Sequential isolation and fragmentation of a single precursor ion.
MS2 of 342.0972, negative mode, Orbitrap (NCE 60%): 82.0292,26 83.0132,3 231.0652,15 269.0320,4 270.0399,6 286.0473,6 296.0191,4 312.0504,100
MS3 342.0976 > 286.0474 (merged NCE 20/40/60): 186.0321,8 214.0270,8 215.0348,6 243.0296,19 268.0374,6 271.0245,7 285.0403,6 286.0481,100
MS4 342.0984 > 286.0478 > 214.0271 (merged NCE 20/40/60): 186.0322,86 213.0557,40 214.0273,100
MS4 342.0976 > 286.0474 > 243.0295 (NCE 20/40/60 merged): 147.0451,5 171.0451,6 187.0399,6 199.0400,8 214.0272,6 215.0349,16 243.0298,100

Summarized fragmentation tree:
C18H16NO6- -(C3H6N)-> C15H10O6- -(C3H4O2)-> C12H6O4-
C18H16NO6- -(C3H6N)-> C15H10O6- -(C2H3O)-> C13H7O5-
{"adduct": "[M-H]-", "formula": "C18H17NO6", "name": "Usenamine A", "smiles": "c1(O)c(C)c(O)c(C(C)=O)c2c1C1(C)C(=O)C(=C(C)N)C(=O)C=C1O2"}
